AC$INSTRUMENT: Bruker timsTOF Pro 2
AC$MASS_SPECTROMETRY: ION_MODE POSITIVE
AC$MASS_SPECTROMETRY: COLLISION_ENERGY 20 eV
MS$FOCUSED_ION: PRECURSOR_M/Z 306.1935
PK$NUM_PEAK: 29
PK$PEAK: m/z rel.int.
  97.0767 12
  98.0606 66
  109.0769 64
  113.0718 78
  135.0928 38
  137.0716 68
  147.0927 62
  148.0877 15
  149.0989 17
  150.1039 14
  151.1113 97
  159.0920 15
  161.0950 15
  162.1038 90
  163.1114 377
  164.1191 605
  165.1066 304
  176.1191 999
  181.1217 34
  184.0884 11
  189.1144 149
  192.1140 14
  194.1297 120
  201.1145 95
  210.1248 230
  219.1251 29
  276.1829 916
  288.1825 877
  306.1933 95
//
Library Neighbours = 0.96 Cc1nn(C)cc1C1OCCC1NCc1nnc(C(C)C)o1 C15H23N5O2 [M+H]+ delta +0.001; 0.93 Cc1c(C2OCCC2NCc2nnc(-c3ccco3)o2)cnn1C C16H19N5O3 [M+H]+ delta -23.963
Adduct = [M+H]+
Formula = C15H23N5O2
Precursor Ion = C15H24N5O2+
Fragments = 288.1825 C15H22N5O+, 276.1829 C14H22N5O+, 210.1248 C10H16N3O2+, 176.1191 C10H14N3+, 164.1191 C9H14N3+
Smiles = c1(C(C)C)nnc(CNC2CCOC2c2cnn(C)c2C)o1
